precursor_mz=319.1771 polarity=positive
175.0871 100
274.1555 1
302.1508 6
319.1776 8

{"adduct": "[M+H]+", "neutral_mass": "318.1692", "formula": "C16H22N4O3", "fragments": "302.1508 C16H20N3O3+, 175.0871 C10H11N2O+", "smiles": "C(=O)(c1ccc(N2CCCC2)nc1)N1CC(OC)CC1C(N)=O", "instrument": "Bruker timsTOF Pro 2", "collision_energy": "20 eV", "ccs": "178.2"}
